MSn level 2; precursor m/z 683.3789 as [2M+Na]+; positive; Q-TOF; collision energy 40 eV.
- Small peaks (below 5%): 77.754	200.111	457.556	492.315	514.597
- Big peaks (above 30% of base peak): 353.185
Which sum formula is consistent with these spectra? C19H26N2O3. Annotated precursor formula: C38H52N4NaO6+. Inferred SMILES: CCC(NC(=O)C1CCCN1C(=O)c1ccccc1)C1CCCO1.
